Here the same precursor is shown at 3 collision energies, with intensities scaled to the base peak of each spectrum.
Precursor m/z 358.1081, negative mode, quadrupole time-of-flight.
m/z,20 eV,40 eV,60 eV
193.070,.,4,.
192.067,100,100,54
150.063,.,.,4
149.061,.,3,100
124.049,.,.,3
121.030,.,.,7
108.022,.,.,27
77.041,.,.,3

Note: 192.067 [C10H10NO3-] is the top peak at low CE, replaced by 149.061 [C9H9O2-] once the energy is high.
adduct: [M-H]-
formula: C19H18FNO5
smiles: O=C(NCC(C(=O)O)c1ccc(F)cc1)c1ccc2c(c1)OCCCO2
name: 3-[(3,4-dihydro-2H-1,5-benzodioxepin-7-yl)formamido]-2-(4-fluorophenyl)propanoic acid
